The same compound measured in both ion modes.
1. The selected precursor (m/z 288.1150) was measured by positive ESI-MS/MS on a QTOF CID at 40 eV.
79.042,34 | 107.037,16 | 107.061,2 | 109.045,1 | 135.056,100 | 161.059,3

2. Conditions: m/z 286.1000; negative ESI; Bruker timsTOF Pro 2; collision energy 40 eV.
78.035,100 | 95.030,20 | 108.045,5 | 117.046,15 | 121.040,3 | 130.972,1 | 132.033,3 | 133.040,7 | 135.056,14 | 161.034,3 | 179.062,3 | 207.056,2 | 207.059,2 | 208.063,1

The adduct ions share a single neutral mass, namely 287.1077 from 288.1150 as [M+H]+, 287.1073 from 286.1000 as [M-H]-.
1. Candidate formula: C15H14FN3O2
2. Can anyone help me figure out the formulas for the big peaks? from the [M+H]+ precursor, 107.037 C6H5NO+; 79.042 C5H5N+
3. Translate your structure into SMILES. O=C(CNC(=O)c1ccncc1)NCc1cccc(F)c1
4. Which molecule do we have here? N-[(3-fluorophenyl)methyl]-2-[(pyridin-4-yl)formamido]acetamide
